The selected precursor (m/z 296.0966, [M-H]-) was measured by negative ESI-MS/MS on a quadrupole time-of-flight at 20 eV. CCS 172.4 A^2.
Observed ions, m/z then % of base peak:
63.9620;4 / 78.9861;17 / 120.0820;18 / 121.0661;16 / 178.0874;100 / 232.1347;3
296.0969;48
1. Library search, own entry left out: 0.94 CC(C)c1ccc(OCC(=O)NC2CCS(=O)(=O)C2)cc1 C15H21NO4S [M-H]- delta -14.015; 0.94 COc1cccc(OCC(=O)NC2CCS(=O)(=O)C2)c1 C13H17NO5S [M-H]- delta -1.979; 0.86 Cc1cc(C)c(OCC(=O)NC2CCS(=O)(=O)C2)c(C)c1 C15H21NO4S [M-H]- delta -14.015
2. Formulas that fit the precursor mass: C14H19NO4S (+1.3 ppm), C17H16ClN3 (+2.0 ppm), C10H18F2N3O3P (-5.1 ppm), C12H16FN5OS (-7.0 ppm); 32 CHNOPSFCl formulas within 10 ppm
3. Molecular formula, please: C14H19NO4S
4. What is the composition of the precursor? C14H18NO4S-
5. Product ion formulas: 178.0874 C10H12NO2-, 120.0820 C8H10N-, 78.9861 CH3O2S-
6. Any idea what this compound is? 2-(2,4-dimethylphenoxy)-N-(1,1-dioxo-1lambda6-thiolan-3-yl)acetamide
7. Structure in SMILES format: Cc1ccc(OCC(=O)NC2CCS(=O)(=O)C2)c(C)c1
